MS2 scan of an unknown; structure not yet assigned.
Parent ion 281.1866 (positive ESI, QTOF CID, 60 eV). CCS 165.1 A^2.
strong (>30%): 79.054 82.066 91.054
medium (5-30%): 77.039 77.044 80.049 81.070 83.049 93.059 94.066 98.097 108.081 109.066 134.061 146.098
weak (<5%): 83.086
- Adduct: [M+H]+
- what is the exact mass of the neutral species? 280.1787
- Key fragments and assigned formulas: 91.054 C7H7+, 82.066 C5H8N+, 81.070 C6H9+, 79.054 C6H7+, 77.039 C6H5+
- Which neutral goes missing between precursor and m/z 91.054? C8H18N2O3
- Which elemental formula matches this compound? C15H24N2O3
- Detected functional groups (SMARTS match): lactam, imide
- Predicted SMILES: CCC1(CC)CC(=O)N(CC2CCNC(=O)CC2)C1=O
